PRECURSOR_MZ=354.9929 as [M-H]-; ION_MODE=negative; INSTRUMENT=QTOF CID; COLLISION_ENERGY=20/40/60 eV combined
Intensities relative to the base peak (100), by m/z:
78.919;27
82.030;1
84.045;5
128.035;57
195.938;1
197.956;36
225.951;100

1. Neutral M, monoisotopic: 356.0008
2. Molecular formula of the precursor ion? C13H12BrN2O5-
3. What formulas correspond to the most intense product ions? 225.951 C8H5BrNO2-, 197.956 C7H5BrNO-, 128.035 C5H6NO3-
4. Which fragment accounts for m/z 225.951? C8H5BrNO2-
5. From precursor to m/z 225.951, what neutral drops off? C5H7NO3
6. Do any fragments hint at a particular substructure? 78.919 = bromide
7. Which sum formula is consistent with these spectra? C13H13BrN2O5
8. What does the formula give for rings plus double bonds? 8
9. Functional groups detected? carboxylic acid; amide; lactam; benzene ring; aryl bromide
10. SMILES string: O=C(O)CNC(=O)CCN1C(=O)COc2cc(Br)ccc21
11. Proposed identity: 2-[3-(7-bromo-3-oxo-3,4-dihydro-2H-1,4-benzoxazin-4-yl)propanamido]acetic acid
